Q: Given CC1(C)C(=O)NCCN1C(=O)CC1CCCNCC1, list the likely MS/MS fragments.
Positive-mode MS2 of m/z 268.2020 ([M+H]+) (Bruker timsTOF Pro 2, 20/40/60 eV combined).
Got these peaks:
# peak_mz	I(rel)	Annotation
268.2028	1.00	C14H26N3O2+
140.1078	0.84	C8H14NO+
129.1029	0.04	C6H13N2O+
123.0812	0.03	C8H11O+
122.0976	0.03	C8H12N+
112.1127	0.04	C7H14N+
112.0763	0.04	C6H10NO+
101.1078	0.04	C5H13N2+
98.0970	0.04	C6H12N+
96.0813	0.48	C6H10N+
95.0857	0.03	C7H11+
80.0512	0.02	C5H6N+
79.0546	0.04	C6H7+
77.0394	0.02	C6H5+
